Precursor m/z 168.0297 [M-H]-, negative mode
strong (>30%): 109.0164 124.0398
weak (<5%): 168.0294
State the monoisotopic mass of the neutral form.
169.0375
What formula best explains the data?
C7H7NO4
Please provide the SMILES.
c1(OC)cc[nH]c(=O)c1C(=O)O
Which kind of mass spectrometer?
Orbitrap ID-X
Which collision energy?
NCE 20
